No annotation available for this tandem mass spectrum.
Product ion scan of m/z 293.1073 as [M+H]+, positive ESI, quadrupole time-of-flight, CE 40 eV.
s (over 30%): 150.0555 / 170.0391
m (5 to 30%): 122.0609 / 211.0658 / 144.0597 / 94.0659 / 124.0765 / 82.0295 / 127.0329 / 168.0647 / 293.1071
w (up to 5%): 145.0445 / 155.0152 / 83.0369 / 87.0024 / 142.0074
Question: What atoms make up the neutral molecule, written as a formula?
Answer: C13H16N4O2S
Question: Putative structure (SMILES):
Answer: CC(C)c1nnc(NC(=O)c2coc(CC3CC3)n2)s1
